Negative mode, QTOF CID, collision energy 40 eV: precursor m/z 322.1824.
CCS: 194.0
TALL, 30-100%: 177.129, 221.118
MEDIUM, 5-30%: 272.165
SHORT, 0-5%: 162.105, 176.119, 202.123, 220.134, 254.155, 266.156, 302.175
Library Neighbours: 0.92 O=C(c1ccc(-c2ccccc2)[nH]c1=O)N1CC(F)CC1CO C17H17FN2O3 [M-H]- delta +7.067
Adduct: [M-H]-
Candidate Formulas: C18H26FNO3 (0.0 ppm), C16H26ClN5 (+6.2 ppm), C18H29NO2S (-6.9 ppm), C16H25F4NO (+7.6 ppm), C16H23F2N5 (-7.7 ppm); 20 CHNOPSFCl formulas within 10 ppm
Formula: C18H26FNO3
Precursor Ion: C18H25FNO3-
Fragments: 272.165 C17H22NO2-, 177.129 C12H17O-
Smiles: CC(C)c1cc(C(=O)N2CC(F)CC2CO)c(O)c(C(C)C)c1
